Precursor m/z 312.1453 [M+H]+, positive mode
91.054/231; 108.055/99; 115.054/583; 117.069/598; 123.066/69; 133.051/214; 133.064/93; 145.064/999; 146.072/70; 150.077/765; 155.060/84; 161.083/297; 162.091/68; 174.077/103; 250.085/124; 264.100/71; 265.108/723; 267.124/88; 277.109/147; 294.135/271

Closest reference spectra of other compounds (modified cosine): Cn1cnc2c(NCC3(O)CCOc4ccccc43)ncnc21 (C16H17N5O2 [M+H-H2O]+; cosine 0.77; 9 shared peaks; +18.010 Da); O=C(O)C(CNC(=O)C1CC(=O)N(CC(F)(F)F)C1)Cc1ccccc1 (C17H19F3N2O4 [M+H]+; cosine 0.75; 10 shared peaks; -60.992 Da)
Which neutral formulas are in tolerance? C16H17N5O2 (-0.6 ppm), C11H17F4N5O (+3.5 ppm), C15H21NO6 (+3.7 ppm), C10H23Cl2N7 (-3.8 ppm); 14 CHNOPSFCl formulas within 5 ppm
Identify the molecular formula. C16H17N5O2
Write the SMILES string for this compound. Cn1cnc2c(NCC(O)c3ccc4c(c3)CCO4)ncnc21
Which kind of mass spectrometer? Orbitrap ID-X
CE: NCE 60%
